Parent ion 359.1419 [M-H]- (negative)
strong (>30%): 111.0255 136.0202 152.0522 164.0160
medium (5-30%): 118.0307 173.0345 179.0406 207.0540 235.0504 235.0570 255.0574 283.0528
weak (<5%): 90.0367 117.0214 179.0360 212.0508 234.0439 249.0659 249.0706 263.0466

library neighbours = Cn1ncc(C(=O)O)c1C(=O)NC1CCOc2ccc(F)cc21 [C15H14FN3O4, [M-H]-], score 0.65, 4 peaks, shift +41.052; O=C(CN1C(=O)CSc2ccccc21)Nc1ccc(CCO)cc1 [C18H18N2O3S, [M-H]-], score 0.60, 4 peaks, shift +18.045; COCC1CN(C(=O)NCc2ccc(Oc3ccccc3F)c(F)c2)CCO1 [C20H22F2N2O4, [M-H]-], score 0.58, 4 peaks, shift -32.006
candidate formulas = C19H21FN2O4 (+1.8 ppm), C11H25FN4O6S (+3.6 ppm), C9H23Cl2FN10 (+6.5 ppm); 88 CHNOPSFCl formulas within 10 ppm
formula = C19H21FN2O4
precursor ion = C19H20FN2O4-
name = ethyl N-(3-{[(3-fluoro-4-methoxyphenyl)methyl](methyl)carbamoyl}phenyl)carbamate
smiles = CCOC(=O)Nc1cccc(C(=O)N(C)Cc2ccc(OC)c(F)c2)c1
instrument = Bruker timsTOF Pro 2
collision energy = 60 eV
ccs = 189.4
